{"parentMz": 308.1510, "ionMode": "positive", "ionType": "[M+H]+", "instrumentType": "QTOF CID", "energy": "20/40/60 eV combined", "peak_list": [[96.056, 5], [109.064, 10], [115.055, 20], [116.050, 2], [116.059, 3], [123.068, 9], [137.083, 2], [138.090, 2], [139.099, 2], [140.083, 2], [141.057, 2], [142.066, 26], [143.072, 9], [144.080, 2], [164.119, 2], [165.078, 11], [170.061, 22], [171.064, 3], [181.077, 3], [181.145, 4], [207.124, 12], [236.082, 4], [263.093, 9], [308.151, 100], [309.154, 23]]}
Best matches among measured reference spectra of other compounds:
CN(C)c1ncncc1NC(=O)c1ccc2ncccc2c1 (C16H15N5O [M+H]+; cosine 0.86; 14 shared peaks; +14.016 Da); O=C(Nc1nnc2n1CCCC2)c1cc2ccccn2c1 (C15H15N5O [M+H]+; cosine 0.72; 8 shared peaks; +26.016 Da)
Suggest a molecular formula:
C17H17N5O
IHD?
12
Canonical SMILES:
Cc1ccnc2ccc(C(=O)Nc3cncnc3N(C)C)cc12
Identify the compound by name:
N-[4-(dimethylamino)pyrimidin-5-yl]-4-methylquinoline-6-carboxamide
